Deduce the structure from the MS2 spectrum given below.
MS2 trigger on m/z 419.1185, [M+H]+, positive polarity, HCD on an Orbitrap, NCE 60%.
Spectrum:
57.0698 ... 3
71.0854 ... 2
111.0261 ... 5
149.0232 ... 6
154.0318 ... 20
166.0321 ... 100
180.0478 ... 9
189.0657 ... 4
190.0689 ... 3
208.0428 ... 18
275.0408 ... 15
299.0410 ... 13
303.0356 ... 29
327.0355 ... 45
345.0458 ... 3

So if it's [M+H]+, the molecule itself is 419.1185 - 1.0073 = 418.1112 Da.
formula_candidates=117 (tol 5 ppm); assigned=C21H23ClN2O3S; error=-1.4 ppm; rdbe=11
Subformula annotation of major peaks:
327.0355 C17H12ClN2OS+, loss of C4H12O2
303.0356 C15H12ClN2OS+, loss of C6H12O2
208.0428 C10H10NO2S+, loss of C11H14ClNO
166.0321 C8H8NOS+, loss of C13H16ClNO2
154.0318 C7H8NOS+, loss of C14H16ClNO2
Formula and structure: C21H23ClN2O3S; Cc1sc2c(c1C)C(c1ccc(Cl)cc1)=NC(CC(=O)OC(C)(C)C)C(=O)N2
Caveat: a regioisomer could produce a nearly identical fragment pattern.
